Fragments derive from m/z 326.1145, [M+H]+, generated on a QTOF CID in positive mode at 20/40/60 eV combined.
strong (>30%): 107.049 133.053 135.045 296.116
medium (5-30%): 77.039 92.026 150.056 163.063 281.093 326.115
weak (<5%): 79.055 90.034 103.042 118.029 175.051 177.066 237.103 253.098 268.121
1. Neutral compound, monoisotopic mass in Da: 325.1063
2. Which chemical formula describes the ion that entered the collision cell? C17H16N3O4+
3. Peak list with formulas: 150.056 C8H8NO2+, 135.045 C8H7O2+, 133.053 C8H7NO+, 107.049 C7H7O+, 77.039 C6H5+
4. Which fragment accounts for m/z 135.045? C8H7O2+
5. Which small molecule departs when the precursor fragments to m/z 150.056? C9H8N2O2
6. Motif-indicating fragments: 135.045 = methylenedioxybenzyl or methoxybenzoyl; 77.039 = phenyl
7. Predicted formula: C17H15N3O4
8. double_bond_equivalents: 12
9. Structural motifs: amide, methoxy, benzene ring
10. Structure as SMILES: COc1ccc(-c2nonc2NC(=O)c2cccc(OC)c2)cc1
11. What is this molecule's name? 3-methoxy-N-[4-(4-methoxyphenyl)-1,2,5-oxadiazol-3-yl]benzamide
